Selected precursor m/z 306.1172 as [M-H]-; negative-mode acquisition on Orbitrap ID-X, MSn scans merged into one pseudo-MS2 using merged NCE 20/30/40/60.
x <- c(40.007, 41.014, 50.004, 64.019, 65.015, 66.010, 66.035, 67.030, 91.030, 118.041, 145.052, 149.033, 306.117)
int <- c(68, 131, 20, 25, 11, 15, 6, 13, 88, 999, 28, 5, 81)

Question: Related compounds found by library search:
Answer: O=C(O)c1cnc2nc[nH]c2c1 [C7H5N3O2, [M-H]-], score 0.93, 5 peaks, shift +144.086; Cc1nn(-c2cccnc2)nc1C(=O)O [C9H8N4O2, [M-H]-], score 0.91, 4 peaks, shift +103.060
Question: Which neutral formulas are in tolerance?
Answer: C14H15F2N5O (0.0 ppm), C11H22ClN5OS (+3.6 ppm), C11H16F3N5O2 (-3.7 ppm), C17H14FN5 (+3.8 ppm), C10H22N5O2PS (+4.2 ppm); 14 CHNOPSFCl formulas within 5 ppm
Question: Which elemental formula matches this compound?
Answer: C14H15F2N5O
Question: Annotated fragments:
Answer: 91.030 C5H3N2-
Question: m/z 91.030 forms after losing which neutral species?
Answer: C9H11F2N3O
Question: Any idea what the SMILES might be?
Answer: O=C(NC1CCC(F)(F)CC1)c1cccnc1-n1cncn1
